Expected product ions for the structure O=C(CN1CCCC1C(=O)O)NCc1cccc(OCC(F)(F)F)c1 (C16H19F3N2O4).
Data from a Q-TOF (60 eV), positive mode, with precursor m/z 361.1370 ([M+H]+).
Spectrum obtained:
68.050 [2] <C4H6N+>, 70.065 [60] <C4H8N+>, 78.047 [4] <C6H6+>, 80.050 [4] <C5H6N+>, 82.065 [58] <C5H8N+>,
84.081 [5] <C5H10N+>, 91.054 [8] <C7H7+>, 100.076 [100] <C5H10NO+>, 107.049 [3] <C7H7O+>, 128.071 [24] <C6H10NO2+>,
189.053 [40] <C9H8F3O+>
